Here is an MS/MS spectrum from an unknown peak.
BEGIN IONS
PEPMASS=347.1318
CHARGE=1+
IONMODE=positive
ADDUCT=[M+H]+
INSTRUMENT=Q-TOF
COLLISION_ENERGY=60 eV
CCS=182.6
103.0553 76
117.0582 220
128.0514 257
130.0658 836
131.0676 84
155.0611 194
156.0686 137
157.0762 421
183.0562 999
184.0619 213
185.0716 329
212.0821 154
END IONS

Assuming [M+H]+, what neutral mass results? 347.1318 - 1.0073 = 346.1245 Da.
The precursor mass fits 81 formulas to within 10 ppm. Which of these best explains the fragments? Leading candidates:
C17H16F2N4O2 +1.1 ppm, 100%
C12H14N10O3 -1.5 ppm, 100%
C20H15FN4O +4.4 ppm, 98%
Both C17H16F2N4O2 and C12H14N10O3 annotate the same product ions, yet the formula is C17H16F2N4O2 (+1.1 ppm, RDBE 11).
Taking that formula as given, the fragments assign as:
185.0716 C8H10FN2O2+, loss of C9H7FN2
183.0562 C8H8FN2O2+, loss of C9H9FN2
157.0762 C10H9N2+, loss of C7H8F2N2O2
155.0611 C7H8FN2O+, loss of C10H9FN2O
130.0658 C6H9FNO+, loss of C11H8FN3O
Likely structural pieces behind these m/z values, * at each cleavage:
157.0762 *Cc1c(*)cnn1-c1ccccc1
Formula C17H16F2N4O2 - structure O=C(CN1Cc2c(cnn2-c2ccccc2)C1=O)N1CC(C(F)F)C1.
